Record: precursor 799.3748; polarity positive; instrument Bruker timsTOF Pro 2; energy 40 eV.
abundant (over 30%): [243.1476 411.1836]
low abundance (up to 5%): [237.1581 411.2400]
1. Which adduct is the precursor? [2M+Na]+
2. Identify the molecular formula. C20H28N4O2S
3. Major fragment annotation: 243.1476 C13H20N2NaO+
4. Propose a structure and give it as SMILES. CC(C)c1cnc(NC(=O)N(C)CC2(O)CCN(Cc3ccccc3)C2)s1
